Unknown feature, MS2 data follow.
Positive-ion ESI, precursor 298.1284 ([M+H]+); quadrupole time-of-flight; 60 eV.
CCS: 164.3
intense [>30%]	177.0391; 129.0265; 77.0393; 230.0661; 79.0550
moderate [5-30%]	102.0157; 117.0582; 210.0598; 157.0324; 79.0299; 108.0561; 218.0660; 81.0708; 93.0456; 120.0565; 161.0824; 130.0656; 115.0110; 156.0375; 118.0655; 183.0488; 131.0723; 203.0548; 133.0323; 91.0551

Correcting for [M+H]+, the parent compound comes out at 298.1284 - 1.0073 = 297.1211 Da.
The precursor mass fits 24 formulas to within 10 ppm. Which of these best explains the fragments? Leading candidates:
C10H16ClN9 -2.0 ppm, 73%
C13H14F3N5 +3.3 ppm, 100%
C15H20FNO2S +4.2 ppm, 84%
Best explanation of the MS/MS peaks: C13H14F3N5 (+3.3 ppm, RDBE 8).
Sub-formulas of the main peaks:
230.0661 C8H7F3N5+, loss of C5H8
218.0660 C7H7F3N5+, loss of C6H8
210.0598 C8H6F2N5+, loss of C5H9F
203.0548 C7H6F3N4+, loss of C6H9N
183.0488 C7H5F2N4+, loss of C6H10FN
81.0708 C6H9+, loss of C7H6F3N5
79.0550 C6H7+, loss of C7H8F3N5
77.0393 C6H5+, loss of C7H10F3N5
Structure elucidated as Cc1cc(N2CCCC3CC32)n2nc(C(F)(F)F)nc2n1; its formula is C13H14F3N5.
